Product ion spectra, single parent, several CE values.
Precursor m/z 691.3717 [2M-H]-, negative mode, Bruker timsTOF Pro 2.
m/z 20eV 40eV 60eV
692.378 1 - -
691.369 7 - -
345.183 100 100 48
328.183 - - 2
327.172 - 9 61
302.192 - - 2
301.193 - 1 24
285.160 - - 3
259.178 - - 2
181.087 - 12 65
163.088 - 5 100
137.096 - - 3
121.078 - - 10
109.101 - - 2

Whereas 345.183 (C19H25N2O4-) is the most intense fragment under gentle conditions, 163.088 (C9H11N2O-) prevails under harsh ones.
- Annotated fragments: 345.183 C19H25N2O4-, 327.172 C19H23N2O3-, 301.193 C18H25N2O2-, 181.087 C10H13O3-, 163.088 C9H11N2O-, 121.078 C7H9N2-
- Proposed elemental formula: C19H26N2O4
- Can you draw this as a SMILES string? CC(=O)Nc1cc(NC(=O)CC2(C(=O)O)CCCCCC2)ccc1C
